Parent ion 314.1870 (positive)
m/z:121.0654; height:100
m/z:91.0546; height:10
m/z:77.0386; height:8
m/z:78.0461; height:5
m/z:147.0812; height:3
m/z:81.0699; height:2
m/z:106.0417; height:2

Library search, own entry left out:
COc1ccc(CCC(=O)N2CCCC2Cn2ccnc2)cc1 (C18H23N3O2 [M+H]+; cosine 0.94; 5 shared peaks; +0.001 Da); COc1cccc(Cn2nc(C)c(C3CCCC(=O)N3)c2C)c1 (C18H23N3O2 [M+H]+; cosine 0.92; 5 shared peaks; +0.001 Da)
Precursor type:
[M+H]+
Molecular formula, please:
C18H23N3O2
Write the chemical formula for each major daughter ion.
121.0654 C8H9O+, 91.0546 C7H7+, 78.0461 C6H6+, 77.0386 C6H5+
Rings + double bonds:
9
What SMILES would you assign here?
C1CCCCC1(C(=O)NCc1cc[nH]n1)c1ccc(OC)cc1
Identity:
1-(4-methoxyphenyl)-N-[(1H-pyrazol-3-yl)methyl]cyclohexane-1-carboxamide
Which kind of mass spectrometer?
Bruker timsTOF Pro 2
Which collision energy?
60 eV
Collision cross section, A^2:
178.8
